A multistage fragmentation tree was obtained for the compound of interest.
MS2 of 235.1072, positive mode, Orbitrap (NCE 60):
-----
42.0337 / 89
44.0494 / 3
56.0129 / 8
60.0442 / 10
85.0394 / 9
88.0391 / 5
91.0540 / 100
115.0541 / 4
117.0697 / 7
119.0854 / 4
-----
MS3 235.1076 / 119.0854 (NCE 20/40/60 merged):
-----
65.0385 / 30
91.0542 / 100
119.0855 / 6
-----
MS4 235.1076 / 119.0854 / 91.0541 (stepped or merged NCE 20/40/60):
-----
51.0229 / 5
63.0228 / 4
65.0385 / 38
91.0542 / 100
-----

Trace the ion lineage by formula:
C12H15N2O3+, minus C3H4N2O3 gives C9H11+, minus C2H4 gives C7H7+
1. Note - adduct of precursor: [M+H]+
2. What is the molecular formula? C12H14N2O3
3. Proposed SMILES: O=C(O)CN1CCC(c2ccccc2)NC1=O
